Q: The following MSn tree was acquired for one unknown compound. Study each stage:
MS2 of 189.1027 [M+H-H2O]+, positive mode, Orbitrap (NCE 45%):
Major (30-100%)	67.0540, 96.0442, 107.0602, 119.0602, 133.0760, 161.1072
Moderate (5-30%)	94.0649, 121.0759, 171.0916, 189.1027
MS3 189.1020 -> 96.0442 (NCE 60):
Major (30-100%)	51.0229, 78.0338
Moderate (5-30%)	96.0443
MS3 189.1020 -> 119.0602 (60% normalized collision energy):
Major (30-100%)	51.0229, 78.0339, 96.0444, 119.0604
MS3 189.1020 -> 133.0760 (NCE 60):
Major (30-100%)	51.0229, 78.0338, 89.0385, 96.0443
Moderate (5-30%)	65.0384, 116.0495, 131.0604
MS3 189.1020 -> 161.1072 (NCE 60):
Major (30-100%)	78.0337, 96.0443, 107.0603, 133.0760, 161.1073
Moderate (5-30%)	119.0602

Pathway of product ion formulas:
C11H13N2O+ -(C6H7N)-> C5H6NO+
C11H13N2O+ -(C4H6O)-> C7H7N2+
C11H13N2O+ -(C3H4O)-> C8H9N2+
C11H13N2O+ -(CO)-> C10H13N2+
- what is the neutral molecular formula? C11H14N2O2
- Proposed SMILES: O=C(O)C1CCCN(c2ccccn2)C1
